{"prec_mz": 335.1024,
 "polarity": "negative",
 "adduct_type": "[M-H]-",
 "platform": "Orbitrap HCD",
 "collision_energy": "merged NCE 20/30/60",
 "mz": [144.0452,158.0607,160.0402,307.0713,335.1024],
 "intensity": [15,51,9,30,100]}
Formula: C19H16N2O4
Smiles: c1cccc2c(C(=O)Nc3ccc4c(c3)OCCO4)cc(=O)n(C)c12
Name: CeMMEC13
